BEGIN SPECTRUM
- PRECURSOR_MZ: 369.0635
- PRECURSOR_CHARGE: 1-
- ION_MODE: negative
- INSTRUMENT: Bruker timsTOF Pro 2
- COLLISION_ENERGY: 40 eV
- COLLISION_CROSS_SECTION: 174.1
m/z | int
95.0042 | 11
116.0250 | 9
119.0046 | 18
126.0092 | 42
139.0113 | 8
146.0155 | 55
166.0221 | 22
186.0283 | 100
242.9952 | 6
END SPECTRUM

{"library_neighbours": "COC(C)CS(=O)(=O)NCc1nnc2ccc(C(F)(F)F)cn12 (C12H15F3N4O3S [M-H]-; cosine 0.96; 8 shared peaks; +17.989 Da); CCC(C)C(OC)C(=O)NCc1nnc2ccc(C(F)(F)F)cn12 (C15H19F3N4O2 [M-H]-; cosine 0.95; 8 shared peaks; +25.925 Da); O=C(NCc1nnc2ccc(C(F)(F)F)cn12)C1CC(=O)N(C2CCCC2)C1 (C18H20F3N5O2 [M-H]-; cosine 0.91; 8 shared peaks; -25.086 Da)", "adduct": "[M-H]-", "candidate_formulas": "C15H13F3N4O2S (-1.0 ppm), C10H16F6N4S2 (-3.5 ppm), C15H16FN2O6P (-6.0 ppm), C12H11FN6O7 (+9.3 ppm); 165 CHNOPSFCl formulas within 10 ppm", "formula": "C15H13F3N4O2S", "fragments": "186.0283 C7H3F3N3-, 166.0221 C7H2F2N3-, 146.0155 C7HFN3-, 116.0250 C6H2N3-", "smiles": "O=S(=O)(Cc1ccccc1)NCc1nnc2ccc(C(F)(F)F)cn12"}
